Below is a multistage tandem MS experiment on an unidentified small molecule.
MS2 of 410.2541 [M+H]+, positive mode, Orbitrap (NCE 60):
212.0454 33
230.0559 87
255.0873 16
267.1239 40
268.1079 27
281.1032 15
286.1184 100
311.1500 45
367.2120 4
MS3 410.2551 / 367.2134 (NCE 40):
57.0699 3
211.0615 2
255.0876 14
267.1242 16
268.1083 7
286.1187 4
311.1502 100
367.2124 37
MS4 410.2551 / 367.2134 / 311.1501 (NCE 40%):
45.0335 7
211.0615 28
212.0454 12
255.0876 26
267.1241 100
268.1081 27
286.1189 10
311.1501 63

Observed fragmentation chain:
C23H32N5O2+, minus C2H5N gives C21H27N4O2+, minus C4H8 gives C17H19N4O2+
Question: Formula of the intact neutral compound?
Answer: C23H31N5O2
Question: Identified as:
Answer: 5-(2-METHYLPROPYL)-2-[4-(2-METHYLPROPYL)PIPERAZINE-1-CARBONYL]-4H,5H-PYRAZOLO[1,5-A]QUINOXALIN-4-ONE
Question: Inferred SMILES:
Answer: CC(C)CN1CCN(C(=O)c2cc3c(=O)n(CC(C)C)c4ccccc4n3n2)CC1
